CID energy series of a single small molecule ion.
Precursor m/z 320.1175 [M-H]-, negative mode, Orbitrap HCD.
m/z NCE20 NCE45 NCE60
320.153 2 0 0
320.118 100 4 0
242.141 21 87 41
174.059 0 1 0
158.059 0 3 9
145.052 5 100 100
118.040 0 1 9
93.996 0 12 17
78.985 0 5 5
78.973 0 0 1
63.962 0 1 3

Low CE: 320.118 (C14H18N5O2S-) most intense. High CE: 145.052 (C7H5N4-) most intense.
1. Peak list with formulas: 242.141 C13H16N5-; 145.052 C7H5N4-; 93.996 CH4NO2S-
2. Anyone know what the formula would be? C14H19N5O2S
3. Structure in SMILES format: CS(=O)(=O)N1CCC(CNc2ncnc3cnccc23)CC1
